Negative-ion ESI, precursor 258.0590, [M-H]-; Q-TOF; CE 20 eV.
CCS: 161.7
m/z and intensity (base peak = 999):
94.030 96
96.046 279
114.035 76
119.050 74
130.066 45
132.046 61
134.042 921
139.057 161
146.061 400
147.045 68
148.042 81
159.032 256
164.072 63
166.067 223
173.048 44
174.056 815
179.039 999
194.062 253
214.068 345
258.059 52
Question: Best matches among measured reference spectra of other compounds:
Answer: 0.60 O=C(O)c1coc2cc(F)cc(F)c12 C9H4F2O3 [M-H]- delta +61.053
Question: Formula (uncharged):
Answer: C11H11F2NO4
Question: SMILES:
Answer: CC1(C(=O)NCc2ccc(C(=O)O)o2)CC1(F)F
Question: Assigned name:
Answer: 5-{[(2,2-difluoro-1-methylcyclopropyl)formamido]methyl}furan-2-carboxylic acid
